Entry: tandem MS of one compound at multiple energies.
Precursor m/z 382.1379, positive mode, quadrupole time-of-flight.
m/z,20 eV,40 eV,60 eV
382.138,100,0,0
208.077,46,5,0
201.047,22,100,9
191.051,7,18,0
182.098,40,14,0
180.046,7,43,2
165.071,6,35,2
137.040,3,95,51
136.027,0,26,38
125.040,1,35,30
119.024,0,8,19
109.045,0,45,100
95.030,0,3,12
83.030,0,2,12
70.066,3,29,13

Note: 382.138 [C18H19F3N3O3+] is the top peak at low CE, replaced by 109.045 [C7H6F+] once the energy is high.
Adduct: [M+H]+
Fragments: 208.077 C11H11FNO2+; 201.047 C8H7F2N2O2+; 191.051 C11H8FO2+; 182.098 C10H13FNO+; 180.046 C9H7FNO2+; 165.071 C10H10FO+; 137.040 C8H6FO+; 136.027 C6H4N2O2+
Formula: C18H18F3N3O3
Smiles: O=C(Nc1cccnc1OCC(F)F)N1CCC(Oc2cccc(F)c2)C1
